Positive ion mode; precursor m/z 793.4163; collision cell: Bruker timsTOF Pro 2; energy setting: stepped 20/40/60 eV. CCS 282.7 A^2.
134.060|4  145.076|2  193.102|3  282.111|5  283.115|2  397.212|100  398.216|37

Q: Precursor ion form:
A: [2M+H]+
Q: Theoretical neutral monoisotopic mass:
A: 396.2049
Q: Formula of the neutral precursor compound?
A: C23H28N2O4
Q: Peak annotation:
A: 397.212 C23H29N2O4+; 282.111 C17H16NO3+; 134.060 C8H8NO+
Q: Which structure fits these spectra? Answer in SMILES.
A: C1(C)CN(Cc2ccc(C(=O)NC(Cc3ccccc3)C(=O)O)cc2)CC(C)O1
Q: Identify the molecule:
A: (2R)-2-({4-[(2,6-dimethylmorpholin-4-yl)methyl]phenyl}formamido)-3-phenylpropanoic acid
